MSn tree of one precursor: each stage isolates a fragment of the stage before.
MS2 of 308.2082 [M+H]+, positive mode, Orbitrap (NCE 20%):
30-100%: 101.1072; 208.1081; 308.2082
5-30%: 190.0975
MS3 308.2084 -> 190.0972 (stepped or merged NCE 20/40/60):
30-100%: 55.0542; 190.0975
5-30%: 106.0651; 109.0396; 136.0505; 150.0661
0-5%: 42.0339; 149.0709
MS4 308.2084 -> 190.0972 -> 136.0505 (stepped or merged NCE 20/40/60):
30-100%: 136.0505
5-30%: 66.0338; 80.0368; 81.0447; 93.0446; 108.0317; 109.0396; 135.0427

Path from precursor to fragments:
C15H26N5O2+ -(C5H14N2O)-> C10H12N3O+ -(C4H6)-> C6H6N3O+
FORMULA	C15H25N5O2
SMILES	COc1nccc(C(=O)NCC(C)(C)N2CCN(C)CC2)n1
